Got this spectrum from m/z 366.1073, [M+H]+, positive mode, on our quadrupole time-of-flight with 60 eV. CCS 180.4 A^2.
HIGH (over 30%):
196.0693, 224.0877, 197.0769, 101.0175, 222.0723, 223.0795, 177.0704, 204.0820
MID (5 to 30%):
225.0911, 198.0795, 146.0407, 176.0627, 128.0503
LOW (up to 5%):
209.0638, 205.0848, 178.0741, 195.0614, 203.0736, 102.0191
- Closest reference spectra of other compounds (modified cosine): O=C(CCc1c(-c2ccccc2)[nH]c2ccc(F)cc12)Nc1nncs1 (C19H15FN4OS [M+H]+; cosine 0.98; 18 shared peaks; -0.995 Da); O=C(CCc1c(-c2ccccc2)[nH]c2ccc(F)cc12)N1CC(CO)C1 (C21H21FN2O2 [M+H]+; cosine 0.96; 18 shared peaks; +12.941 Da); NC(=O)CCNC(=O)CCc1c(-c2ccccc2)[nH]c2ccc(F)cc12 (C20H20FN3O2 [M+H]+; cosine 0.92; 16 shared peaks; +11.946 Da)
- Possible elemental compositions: C20H16FN3OS (+0.6 ppm), C18H18F2NO3P (+2.2 ppm), C13H17F2N3O7 (-9.4 ppm); 115 CHNOPSFCl formulas within 10 ppm
- Give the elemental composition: C20H16FN3OS
- Major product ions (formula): 224.0877 C15H11FN+, 223.0795 C15H10FN+, 222.0723 C15H9FN+, 209.0638 C14H8FN+, 177.0704 C14H9+
- Suggested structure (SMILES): O=C(CCc1c(-c2ccc(F)cc2)[nH]c2ccccc12)Nc1nccs1
